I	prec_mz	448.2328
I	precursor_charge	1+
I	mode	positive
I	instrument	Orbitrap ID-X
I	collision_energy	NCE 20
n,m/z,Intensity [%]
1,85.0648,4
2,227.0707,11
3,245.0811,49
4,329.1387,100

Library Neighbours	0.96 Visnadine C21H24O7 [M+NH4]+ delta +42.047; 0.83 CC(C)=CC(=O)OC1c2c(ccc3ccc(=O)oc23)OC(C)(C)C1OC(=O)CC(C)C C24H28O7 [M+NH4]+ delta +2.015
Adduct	[M+NH4]+
Candidate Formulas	C24H30O7 (-0.4 ppm), C10H24F6N10O2 (+0.4 ppm), C25H29ClF2N2 (+0.6 ppm), C22H30ClF3N2O (-2.1 ppm); 68 CHNOPSFCl formulas within 5 ppm
Formula	C24H30O7
Rdbe	10
Class	Pyranocoumarins
Np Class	Shikimates and Phenylpropanoids > Coumarins
Smiles	CC(C)CC(=O)OC1c2c(ccc3ccc(=O)oc23)OC(C)(C)C1OC(=O)CC(C)C
Reported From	Glehnia littoralis
